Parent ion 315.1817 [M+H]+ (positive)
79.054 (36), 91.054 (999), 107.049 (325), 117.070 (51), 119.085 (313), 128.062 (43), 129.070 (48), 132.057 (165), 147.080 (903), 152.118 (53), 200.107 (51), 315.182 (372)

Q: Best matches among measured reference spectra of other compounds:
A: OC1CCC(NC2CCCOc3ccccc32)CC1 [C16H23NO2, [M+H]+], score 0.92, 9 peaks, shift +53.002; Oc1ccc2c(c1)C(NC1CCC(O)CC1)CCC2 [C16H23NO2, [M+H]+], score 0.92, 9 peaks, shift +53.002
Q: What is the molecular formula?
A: C17H22N4O2
Q: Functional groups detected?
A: tertiary amine, benzene ring, morpholine
Q: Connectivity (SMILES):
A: c1ccc(OC2CC2)c(Cn2cc(CN3CCOCC3)nn2)c1
Q: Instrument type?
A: Orbitrap ID-X
Q: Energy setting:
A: merged NCE 20/30/60
